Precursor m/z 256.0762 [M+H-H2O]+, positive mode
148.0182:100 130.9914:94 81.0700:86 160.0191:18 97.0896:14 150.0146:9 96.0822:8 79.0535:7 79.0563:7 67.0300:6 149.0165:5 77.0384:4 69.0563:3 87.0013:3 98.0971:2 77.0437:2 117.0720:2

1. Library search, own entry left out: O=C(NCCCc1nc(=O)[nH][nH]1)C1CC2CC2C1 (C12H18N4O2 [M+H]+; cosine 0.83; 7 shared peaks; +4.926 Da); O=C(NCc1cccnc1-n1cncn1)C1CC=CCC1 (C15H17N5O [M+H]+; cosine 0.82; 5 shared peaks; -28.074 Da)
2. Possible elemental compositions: C9H20ClNO4S (-2.4 ppm), C8H9F2N7O2 (+3.3 ppm), C10H15N3O4S (+4.3 ppm), C9H17ClFNO5 (+5.7 ppm), C12H13F2NO4 (-6.5 ppm); 32 CHNOPSFCl formulas within 10 ppm
3. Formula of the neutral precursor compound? C10H15N3O4S
4. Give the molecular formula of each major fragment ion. 160.0191 C4H6N3O2S+, 148.0182 C3H6N3O2S+, 130.9914 C3H3N2O2S+, 97.0896 C6H11N+, 81.0700 C6H9+
5. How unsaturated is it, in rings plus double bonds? 5
6. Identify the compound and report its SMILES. O=C(O)C1(CNS(=O)(=O)c2c[nH]cn2)CCCC1
7. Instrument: Bruker timsTOF Pro 2
8. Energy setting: stepped 20/40/60 eV
9. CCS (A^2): 160.4
